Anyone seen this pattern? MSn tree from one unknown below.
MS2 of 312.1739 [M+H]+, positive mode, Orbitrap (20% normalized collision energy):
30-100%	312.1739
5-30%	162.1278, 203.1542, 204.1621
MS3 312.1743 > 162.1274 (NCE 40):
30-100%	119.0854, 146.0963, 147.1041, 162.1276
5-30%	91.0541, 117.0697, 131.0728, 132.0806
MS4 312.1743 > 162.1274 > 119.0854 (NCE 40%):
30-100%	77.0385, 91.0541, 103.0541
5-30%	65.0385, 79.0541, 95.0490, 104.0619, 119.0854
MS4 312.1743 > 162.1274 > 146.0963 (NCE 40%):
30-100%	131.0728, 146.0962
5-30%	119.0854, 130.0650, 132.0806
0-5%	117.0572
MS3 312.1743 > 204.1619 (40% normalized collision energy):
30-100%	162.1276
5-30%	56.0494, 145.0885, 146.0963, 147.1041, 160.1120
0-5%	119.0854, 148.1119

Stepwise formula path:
C15H26N3O2S+ -(C4H10N2O2S)-> C11H16N+ -(C2H5N)-> C9H11+
C15H26N3O2S+ -(C4H10N2O2S)-> C11H16N+ -(CH4)-> C10H12N+
C15H26N3O2S+ -(C2H6NO2S)-> C13H20N2+
formula	C15H25N3O2S
smiles	Cc1cc(C)c(N2CCN(S(=O)(=O)N(C)C)CC2)c(C)c1
name	4-mesityl-N,N-dimethyl-1-piperazinesulfonamide
